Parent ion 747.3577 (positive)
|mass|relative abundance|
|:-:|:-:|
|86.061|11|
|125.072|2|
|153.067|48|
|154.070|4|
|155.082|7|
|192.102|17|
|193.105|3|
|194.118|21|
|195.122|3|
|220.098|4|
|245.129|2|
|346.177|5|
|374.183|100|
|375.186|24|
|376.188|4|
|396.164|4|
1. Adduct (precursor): [2M+H]+
2. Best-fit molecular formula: C18H23N5O4
3. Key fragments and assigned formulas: 374.183 C18H24N5O4+; 220.098 C12H14NO3+; 194.118 C11H16NO2+; 192.102 C11H14NO2+; 86.061 C4H8NO+
4. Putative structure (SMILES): COc1cc2c(cc1OC)CN(C(=O)c1cn(CC(=O)N(C)C)nn1)CC2
5. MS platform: Bruker timsTOF Pro 2
6. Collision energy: 20/40/60 eV combined
7. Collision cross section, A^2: 269.7
